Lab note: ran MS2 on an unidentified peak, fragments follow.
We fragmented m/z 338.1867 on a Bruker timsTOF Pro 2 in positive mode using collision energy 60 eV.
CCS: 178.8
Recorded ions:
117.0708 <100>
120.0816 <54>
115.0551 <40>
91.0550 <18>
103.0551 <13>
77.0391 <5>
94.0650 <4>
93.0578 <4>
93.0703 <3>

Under [M+H]+, neutral M equals 338.1867 - 1.0073 = 337.1794 Da.
Accurate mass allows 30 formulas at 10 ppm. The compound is C20H23N3O2 (+1.2 ppm, 11 rings plus double bonds).
Annotated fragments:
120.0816 C8H10N+, loss of C12H14N2O2
117.0708 C9H9+, loss of C11H15N3O2
115.0551 C9H7+, loss of C11H17N3O2
103.0551 C8H7+, loss of C12H17N3O2
91.0550 C7H7+, loss of C13H17N3O2; benzyl/tropylium
Interpreted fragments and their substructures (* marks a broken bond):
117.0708 *C1Cc2ccccc2C1
115.0551 *C1Cc2ccccc2C1
Solution: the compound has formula C20H23N3O2 and SMILES O=C(C)Nc1cccc(C(C)NC(=O)NC2Cc3ccccc3C2)c1.
